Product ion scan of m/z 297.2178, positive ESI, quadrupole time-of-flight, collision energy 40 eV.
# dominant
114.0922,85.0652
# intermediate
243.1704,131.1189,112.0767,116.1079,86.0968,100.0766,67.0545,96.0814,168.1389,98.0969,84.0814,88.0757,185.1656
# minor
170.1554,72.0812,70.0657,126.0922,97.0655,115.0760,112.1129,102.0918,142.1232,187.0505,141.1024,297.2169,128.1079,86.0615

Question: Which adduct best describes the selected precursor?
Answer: [M+H]+
Question: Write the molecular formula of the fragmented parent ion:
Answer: C16H29N2O3+
Question: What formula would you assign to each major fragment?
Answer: 243.1704 C12H23N2O3+, 131.1189 C6H15N2O+, 114.0922 C6H12NO+, 112.0767 C6H10NO+, 85.0652 C5H9O+
Question: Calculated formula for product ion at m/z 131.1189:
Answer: C6H15N2O+
Question: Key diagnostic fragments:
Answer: 100.0766 = methylene-morpholinium
Question: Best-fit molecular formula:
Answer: C16H28N2O3
Question: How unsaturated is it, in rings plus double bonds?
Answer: 4
Question: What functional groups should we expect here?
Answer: amide, tertiary amine, morpholine
Question: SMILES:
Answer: CN1CCOC(CN(CC2CC2)C(=O)C2CCCCO2)C1
